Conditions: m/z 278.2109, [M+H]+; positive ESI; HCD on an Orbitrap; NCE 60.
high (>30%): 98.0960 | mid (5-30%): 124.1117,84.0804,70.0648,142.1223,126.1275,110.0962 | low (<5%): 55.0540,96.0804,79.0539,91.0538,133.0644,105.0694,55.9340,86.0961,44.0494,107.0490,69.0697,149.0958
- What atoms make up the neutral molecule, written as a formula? C17H27NO2
- What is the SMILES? CCCc1ccc(OCC(O)CN2CCCCC2)cc1
